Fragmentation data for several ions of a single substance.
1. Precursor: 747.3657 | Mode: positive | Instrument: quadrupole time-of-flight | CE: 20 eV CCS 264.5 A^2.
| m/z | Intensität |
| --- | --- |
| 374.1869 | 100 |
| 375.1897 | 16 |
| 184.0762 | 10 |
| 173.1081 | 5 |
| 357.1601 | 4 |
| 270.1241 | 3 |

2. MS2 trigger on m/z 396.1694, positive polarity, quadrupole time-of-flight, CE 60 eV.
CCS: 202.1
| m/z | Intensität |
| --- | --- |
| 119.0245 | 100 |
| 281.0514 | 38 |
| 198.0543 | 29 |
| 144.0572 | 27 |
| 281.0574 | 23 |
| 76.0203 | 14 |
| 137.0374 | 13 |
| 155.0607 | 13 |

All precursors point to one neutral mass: 373.1792 from 747.3657 as [2M+H]+, 373.1802 from 396.1694 as [M+Na]+.
formula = C23H23N3O2
fragments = from the [2M+H]+ precursor, 374.1869 C23H24N3O2+; 357.1601 C23H21N2O2+; 184.0762 C12H10NO+; 173.1081 C11H13N2+
smiles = Cn1c(C(=O)N2CCNC(=O)CC2c2ccccc2)ccc1-c1ccccc1
name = 1-(1-methyl-5-phenyl-1H-pyrrole-2-carbonyl)-7-phenyl-1,4-diazepan-5-one
